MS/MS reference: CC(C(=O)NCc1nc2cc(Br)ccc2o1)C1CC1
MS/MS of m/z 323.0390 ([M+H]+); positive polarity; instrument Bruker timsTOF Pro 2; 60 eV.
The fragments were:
large (> 30 %) at m/z 103.0420 / 181.9604 / 209.9555.
medium (5–30 %) at m/z 69.0705 / 76.0310 / 102.0344 / 131.0366 / 154.9502 / 179.9439 / 197.9556 / 207.9513.
